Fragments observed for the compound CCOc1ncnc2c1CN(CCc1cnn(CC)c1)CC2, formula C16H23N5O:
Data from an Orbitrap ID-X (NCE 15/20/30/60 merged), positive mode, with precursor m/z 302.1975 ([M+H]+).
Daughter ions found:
s, > 30 %: 95.0601 [C5H7N2+] 123.0915 [C7H11N2+] 302.1979 [C16H24N5O+]
m, 5–30 %: 68.0492 [C4H6N+] 123.0550 [C6H7N2O+] 151.0866 [C8H11N2O+] 156.1382
